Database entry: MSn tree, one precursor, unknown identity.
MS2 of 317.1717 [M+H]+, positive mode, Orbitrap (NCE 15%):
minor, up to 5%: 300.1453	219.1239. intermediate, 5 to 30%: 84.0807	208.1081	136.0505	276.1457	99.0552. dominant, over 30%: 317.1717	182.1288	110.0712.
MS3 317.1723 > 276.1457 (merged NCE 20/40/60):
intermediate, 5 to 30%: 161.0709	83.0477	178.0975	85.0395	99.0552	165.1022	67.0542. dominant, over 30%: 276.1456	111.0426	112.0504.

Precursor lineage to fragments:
C15H21N6O2+ -(C2H3N)-> C13H18N5O2+
{"formula": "C15H20N6O2", "smiles": "Cc1ncc(NC(=O)NC2CCCC2Oc2cnn(C)c2)cn1"}
